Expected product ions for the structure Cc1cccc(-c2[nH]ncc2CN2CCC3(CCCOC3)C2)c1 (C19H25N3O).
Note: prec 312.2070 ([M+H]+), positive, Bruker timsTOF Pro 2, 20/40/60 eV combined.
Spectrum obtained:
91.0546 3 C7H7+
103.0547 2
115.0546 4
117.0675 7
127.0546 6
129.0595 2
130.0654 7
142.1229 29 C8H16NO+
143.0720 3
144.0811 18
154.0654 9 C11H8N+
155.0623 5 C10H7N2+
156.0683 6 C10H8N2+
171.0920 100 C11H11N2+
312.2073 9 C19H26N3O+
CCS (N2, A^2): 174.6
